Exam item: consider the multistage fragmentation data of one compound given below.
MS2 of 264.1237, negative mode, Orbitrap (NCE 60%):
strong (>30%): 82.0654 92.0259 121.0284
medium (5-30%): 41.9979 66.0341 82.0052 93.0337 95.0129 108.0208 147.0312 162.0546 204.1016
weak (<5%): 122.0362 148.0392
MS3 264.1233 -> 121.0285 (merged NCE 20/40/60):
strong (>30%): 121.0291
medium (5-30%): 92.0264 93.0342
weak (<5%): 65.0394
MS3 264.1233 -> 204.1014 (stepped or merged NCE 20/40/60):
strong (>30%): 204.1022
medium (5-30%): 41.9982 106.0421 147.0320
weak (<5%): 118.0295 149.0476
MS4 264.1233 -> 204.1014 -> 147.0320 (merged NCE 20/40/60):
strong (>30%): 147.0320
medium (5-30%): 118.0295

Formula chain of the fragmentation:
C14H18NO4- -(C2H4O2)-> C12H14NO2- -(C4H9)-> C8H5NO2-
- Precursor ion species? [M-H]-
- State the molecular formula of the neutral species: C14H19NO4
- Name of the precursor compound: N-(3-methoxybenzoyl)leucine
- Compound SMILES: COc1cccc(C(=O)NC(CC(C)C)C(=O)O)c1
